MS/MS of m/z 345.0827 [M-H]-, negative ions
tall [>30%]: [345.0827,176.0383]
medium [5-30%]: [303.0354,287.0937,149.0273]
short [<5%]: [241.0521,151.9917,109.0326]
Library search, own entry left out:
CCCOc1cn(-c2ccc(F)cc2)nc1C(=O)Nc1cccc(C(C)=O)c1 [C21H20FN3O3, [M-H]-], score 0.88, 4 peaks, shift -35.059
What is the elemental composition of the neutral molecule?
C16H15FN4O2S
What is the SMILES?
CCCOc1cn(-c2ccc(F)cc2)nc1C(=O)Nc1nccs1
Instrument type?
Orbitrap ID-X
Collision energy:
stepped or merged NCE 20/45/60
